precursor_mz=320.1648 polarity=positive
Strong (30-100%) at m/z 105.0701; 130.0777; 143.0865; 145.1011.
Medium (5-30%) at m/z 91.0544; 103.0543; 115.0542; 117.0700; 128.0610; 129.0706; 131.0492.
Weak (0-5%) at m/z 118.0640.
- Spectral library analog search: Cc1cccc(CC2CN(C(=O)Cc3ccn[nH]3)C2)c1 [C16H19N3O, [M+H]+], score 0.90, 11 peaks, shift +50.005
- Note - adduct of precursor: [M+H-H2O]+
- Which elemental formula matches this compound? C21H23NO3
- The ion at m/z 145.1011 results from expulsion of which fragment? C10H9NO2
- Diagnostic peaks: 91.0544 = benzyl/tropylium
- Annotated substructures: carboxylic acid; amide; benzene ring
- Compound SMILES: Cc1cccc(CC2CN(C(=O)CC(C(=O)O)c3ccccc3)C2)c1
- Any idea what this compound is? 4-{3-[(3-methylphenyl)methyl]azetidin-1-yl}-4-oxo-2-phenylbutanoic acid
- Instrument: Bruker timsTOF Pro 2
- Energy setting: 40 eV
- Collision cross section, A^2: 173.7
